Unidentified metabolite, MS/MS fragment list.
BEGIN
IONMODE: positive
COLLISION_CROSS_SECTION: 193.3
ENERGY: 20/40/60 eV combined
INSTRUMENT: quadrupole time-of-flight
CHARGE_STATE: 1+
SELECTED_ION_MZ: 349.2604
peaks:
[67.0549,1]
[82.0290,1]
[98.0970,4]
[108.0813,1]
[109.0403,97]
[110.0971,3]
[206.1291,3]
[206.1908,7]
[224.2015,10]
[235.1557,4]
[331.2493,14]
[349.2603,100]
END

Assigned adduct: [M+H]+. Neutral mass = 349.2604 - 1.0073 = 348.2531 Da.
Exam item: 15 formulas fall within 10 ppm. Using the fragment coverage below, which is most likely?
C19H32N4O2 +1.7 ppm, 100%
C17H37N2O3P -3.0 ppm, 25%
C14H33ClN8 +4.2 ppm, 84%
C12H29FN10O +6.1 ppm, 29%
Alternative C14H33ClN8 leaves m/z 331.2493 unexplained; C19H32N4O2 annotates it as C19H31N4O+.
Top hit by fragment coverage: C19H32N4O2 [+1.7 ppm, RDBE 6]
Interpreting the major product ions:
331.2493 C19H31N4O+, loss of water (H2O)
235.1557 C12H19N4O+, loss of C7H14O
224.2015 C14H26NO+, loss of C5H7N3O
206.1908 C14H24N+, loss of C5H9N3O2
110.0971 C7H12N+, loss of C12H21N3O2
109.0403 C5H5N2O+, loss of C14H28N2O
98.0970 C6H12N+, loss of C13H21N3O2
Cleavage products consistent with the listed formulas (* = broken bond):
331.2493 *C(CC1CCCC1)CN1CCC(CNC(=O)c2cnn(C)c2)CC1
235.1557 *CN1CCC(CNC(=O)c2cnn(C)c2)CC1
224.2015 *CC1CCN(CC(O)CC2CCCC2)CC1
206.1908 *CC1CCN(CC(*)CC2CCCC2)CC1
These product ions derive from C(C(O)CN1CCC(CNC(=O)c2cnn(C)c2)CC1)C1CCCC1, molecular formula C19H32N4O2.
